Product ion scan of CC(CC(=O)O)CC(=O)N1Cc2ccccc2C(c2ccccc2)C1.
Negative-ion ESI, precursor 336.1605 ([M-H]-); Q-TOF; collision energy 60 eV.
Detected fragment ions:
83.0498 7 C5H7O-
100.0770 7 C5H10NO-
115.0551 11 C9H7-
116.0509 3 C8H6N-
165.0719 3 C13H9-
179.0860 9 C14H11-
181.0994 4
191.0866 100 C15H11-
206.0990 6 C15H12N-
